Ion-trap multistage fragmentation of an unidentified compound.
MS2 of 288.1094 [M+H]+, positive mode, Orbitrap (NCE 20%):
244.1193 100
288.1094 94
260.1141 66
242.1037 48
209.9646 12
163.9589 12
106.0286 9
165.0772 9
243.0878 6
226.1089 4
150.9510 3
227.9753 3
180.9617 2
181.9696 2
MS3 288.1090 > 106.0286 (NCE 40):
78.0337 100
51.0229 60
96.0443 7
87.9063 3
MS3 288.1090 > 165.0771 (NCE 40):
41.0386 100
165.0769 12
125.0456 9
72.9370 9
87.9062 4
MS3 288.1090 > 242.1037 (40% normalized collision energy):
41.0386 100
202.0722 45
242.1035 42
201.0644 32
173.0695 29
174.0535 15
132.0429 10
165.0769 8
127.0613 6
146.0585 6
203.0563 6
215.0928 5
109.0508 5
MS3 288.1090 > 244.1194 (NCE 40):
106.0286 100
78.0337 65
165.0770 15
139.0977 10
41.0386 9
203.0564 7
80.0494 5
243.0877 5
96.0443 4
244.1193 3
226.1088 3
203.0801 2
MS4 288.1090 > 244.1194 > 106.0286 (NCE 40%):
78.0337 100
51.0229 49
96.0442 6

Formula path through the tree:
C13H14N5O3+ -(C7H10N4O2)-> C6H4NO+
C13H14N5O3+ -(C6H5NO2)-> C7H9N4O+
C13H14N5O3+ -(CH2O2)-> C12H12N5O+
C13H14N5O3+ -(CO2)-> C12H14N5O+ -(C6H10N4)-> C6H4NO+
- Molecular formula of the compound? C13H13N5O3
- Structure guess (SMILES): Cc1nnc(NC(=O)c2ccc(C(=O)O)nc2)n1C1CC1
